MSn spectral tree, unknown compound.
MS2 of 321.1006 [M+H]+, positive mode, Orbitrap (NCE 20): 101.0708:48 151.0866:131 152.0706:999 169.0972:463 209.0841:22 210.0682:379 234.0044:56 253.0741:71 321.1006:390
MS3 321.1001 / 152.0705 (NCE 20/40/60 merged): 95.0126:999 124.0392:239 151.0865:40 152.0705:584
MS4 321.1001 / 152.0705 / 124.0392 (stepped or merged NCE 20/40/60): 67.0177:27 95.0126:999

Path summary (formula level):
C16H18ClN2O3+, minus C8H8ClNO gives C8H10NO2+, minus C2H4 gives C6H6NO2+
Assigned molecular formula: C16H17ClN2O3
SMILES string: O=C(Cc1ccc(Cl)cc1)NCCCNC(=O)c1ccco1
